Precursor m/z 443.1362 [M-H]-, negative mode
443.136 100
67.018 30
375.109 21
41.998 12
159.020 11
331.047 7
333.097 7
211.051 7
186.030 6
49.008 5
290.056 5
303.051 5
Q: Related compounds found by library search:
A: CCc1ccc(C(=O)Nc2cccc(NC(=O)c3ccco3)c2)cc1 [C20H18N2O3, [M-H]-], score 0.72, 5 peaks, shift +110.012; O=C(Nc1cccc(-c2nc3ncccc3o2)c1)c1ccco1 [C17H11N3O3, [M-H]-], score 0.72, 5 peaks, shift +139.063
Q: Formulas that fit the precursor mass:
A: C24H20N4O5 (+0.2 ppm), C17H25F5N4S2 (-1.4 ppm), C16H28Cl2F2N6S (-1.5 ppm), C18H21N8O4P (+2.6 ppm), C18H30F2O6S2 (-3.9 ppm); 131 CHNOPSFCl formulas within 5 ppm
Q: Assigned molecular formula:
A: C24H20N4O5
Q: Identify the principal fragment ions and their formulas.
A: 375.109 C20H15N4O4-, 67.018 C4H3O-, 41.998 CNO-
Q: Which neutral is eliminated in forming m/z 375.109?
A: C4H4O
Q: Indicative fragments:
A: 41.998 = cyanate
Q: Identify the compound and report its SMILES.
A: CCCN1C(=O)COc2ccc(-c3noc(-c4cccc(NC(=O)c5ccco5)c4)n3)cc21
Q: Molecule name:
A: N-{3-[3-(3-OXO-4-PROPYL-3,4-DIHYDRO-2H-1,4-BENZOXAZIN-6-YL)-1,2,4-OXADIAZOL-5-YL]PHENYL}FURAN-2-CARBOXAMIDE
Q: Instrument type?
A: Orbitrap ID-X
Q: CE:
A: stepped or merged NCE 20/45/60
